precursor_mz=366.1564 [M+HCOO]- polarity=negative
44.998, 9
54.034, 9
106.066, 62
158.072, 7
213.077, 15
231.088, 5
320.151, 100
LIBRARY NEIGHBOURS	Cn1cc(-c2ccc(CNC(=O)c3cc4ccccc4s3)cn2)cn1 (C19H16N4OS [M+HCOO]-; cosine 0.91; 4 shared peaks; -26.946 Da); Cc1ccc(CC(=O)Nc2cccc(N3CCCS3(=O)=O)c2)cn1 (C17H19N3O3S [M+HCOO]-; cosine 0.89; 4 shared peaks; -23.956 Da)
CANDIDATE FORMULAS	C10H20F5N5O (-1.9 ppm), C18H19N5O (-2.4 ppm), C12H24ClN5O3 (+4.5 ppm); 12 CHNOPSFCl formulas within 5 ppm
FORMULA	C18H19N5O
SMILES	Cc1ccccc1NC(=O)NCc1cc(-c2ccncc2)nn1C
INSTRUMENT	Orbitrap ID-X
COLLISION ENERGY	merged NCE 15/20/60
